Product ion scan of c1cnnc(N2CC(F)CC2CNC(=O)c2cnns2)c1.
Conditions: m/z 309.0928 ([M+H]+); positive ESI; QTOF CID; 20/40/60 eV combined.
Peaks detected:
```text
[309.0937,13] <C12H14FN6OS+>
[281.0876,39]
[253.0927,19]
[239.0770,9]
[223.1001,11] <C10H12FN4O+>
[180.0940,100] <C9H11FN3+>
[166.0796,9]
[160.0877,60]
[132.0584,6]
[120.0570,8]
```
